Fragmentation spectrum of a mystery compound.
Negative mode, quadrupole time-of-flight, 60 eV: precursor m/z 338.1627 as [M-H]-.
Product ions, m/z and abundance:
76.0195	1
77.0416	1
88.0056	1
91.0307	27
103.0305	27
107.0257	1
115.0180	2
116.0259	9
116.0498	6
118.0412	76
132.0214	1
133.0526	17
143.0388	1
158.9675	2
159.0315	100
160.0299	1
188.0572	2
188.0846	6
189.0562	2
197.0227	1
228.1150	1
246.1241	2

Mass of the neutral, [M-H]- basis: 338.1627 + 1.0073 = 339.1700 Da
Exam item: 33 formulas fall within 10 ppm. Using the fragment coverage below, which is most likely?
C18H21N5O2 +1.3 ppm, 99%
C15H22FN5O3 -2.0 ppm, 99%
C16H26N3O3P -3.5 ppm, 99%
Rather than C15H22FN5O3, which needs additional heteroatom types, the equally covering C18H21N5O2 is selected (+1.3 ppm, RDBE 11).
Going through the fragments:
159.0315 C7H3N4O-, loss of C11H17NO
133.0526 C6H5N4-, loss of C12H15NO2
118.0412 C6H4N3-, loss of C12H16N2O2
116.0259 C6H2N3-, loss of C12H18N2O2
103.0305 C6H3N2-, loss of C12H17N3O2
The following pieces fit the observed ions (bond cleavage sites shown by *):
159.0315 *C(=O)Nc1nnc2ccccn12
133.0526 *Nc1nnc2ccccn12
118.0412 *c1nnc2ccccn12
116.0259 *c1nnc2ccccn12
Annotation: CC(C)(O)CN(Cc1ccccc1)C(=O)Nc1nnc2ccccn12, C18H21N5O2
